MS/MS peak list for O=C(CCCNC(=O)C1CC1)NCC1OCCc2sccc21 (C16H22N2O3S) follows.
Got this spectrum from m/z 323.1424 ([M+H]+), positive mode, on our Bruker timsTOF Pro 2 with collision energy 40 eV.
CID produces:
69.034; 100 (C4H5O+) | 125.043; 55 (C7H9S+) | 135.027; 45 (C8H7S+) | 86.060; 42 (C4H8NO+) | 238.090; 30 (C12H16NO2S+)
153.038; 19 (C8H9OS+) | 85.076; 17 (C4H9N2+) | 237.105; 14 (C12H17N2OS+) | 152.053; 11 (C8H10NS+) | 123.026; 11 (C7H7S+)
170.064; 10 (C8H12NOS+) | 111.027; 8 (C6H7S+)
CCS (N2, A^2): 174.0
